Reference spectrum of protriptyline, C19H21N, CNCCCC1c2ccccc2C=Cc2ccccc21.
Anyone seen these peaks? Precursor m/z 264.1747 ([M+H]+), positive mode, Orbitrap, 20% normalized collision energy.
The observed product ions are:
# tall, above 30% of base peak
264.1738
# medium, 5-30%
117.0696 155.0851 191.0852 233.1319
# short, below 5%
91.0540 105.0696
